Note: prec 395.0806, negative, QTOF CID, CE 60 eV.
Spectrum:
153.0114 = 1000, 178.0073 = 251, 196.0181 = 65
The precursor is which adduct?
[M-H]-
Which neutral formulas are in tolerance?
C21H17ClN2O4 (+0.5 ppm), C19H16N4O4S (-3.4 ppm), C14H19F2N2O7P (-4.8 ppm), C27H12N2O2 (-5.1 ppm); 217 CHNOPSFCl formulas within 10 ppm
Which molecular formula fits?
C21H17ClN2O4
Give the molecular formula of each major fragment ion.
196.0181 C9H7ClNO2-, 178.0073 C9H5ClNO-, 153.0114 C8H6ClO-
What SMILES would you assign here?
O=C(Nc1ccc(CNC(=O)C2Cc3cc(Cl)ccc3O2)cc1)c1ccco1
